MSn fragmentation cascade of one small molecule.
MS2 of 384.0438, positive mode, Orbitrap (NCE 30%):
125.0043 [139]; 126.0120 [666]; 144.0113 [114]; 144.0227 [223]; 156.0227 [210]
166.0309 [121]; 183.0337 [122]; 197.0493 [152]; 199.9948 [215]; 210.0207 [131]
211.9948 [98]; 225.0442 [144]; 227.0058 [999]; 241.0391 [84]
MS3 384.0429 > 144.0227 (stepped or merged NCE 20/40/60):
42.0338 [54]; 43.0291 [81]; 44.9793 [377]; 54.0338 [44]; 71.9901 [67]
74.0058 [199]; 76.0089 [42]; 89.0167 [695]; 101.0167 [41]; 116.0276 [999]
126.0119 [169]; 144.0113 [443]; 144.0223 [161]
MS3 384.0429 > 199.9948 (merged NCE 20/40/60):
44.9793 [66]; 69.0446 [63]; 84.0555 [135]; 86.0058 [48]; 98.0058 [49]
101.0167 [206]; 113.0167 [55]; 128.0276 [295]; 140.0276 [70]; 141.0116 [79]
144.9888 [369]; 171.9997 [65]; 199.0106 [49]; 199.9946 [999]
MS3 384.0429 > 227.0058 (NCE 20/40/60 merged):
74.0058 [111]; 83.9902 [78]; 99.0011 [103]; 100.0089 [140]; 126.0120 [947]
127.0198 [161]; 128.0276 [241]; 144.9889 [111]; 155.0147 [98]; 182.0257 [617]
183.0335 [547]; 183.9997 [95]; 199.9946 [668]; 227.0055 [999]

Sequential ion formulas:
C13H14N5O5S2+ -(C9H8N2O4S)-> C4H6N3OS+
C13H14N5O5S2+ -(C6H7NO4)-> C7H7N4OS2+
Question: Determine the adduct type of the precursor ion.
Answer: [M+H]+
Question: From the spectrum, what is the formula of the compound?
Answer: C13H13N5O5S2
Question: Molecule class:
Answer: Beta lactams
Question: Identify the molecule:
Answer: ceftizoxime
Question: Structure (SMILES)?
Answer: CON=C(C(=O)NC1C(=O)N2C(C(=O)O)=CCSC12)c1csc(N)n1
